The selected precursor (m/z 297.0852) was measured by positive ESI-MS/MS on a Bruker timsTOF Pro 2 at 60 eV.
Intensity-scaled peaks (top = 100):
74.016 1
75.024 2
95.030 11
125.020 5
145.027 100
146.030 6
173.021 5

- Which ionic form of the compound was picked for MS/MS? [M+H]+
- Which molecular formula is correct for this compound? C14H11F3N2O2
- Structural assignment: Cn1cccc(NC(=O)c2ccccc2C(F)(F)F)c1=O
